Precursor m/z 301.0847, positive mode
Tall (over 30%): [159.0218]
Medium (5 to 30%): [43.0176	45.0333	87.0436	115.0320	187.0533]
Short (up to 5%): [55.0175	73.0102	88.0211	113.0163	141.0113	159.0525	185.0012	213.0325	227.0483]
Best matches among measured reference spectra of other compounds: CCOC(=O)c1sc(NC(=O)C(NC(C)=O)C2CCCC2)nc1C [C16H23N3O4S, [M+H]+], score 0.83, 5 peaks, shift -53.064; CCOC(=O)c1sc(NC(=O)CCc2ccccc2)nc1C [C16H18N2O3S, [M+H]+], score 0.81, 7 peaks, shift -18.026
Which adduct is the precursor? [M+H]+
Formulas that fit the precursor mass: C7H17ClN6O3S (+1.0 ppm), C12H16N2O5S (-1.9 ppm), C7H15Cl2FN8 (-2.2 ppm), C12H13F5O3 (-3.5 ppm); 29 CHNOPSFCl formulas within 5 ppm
Chemical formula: C12H16N2O5S
Major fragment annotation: 159.0218 C5H7N2O2S+; 115.0320 C4H7N2S+; 87.0436 C4H7O2+
What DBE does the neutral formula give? 6
What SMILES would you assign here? CCOC(=O)c1sc(NC(=O)CCCC(=O)O)nc1C
Which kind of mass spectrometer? Orbitrap ID-X
Collision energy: NCE 60
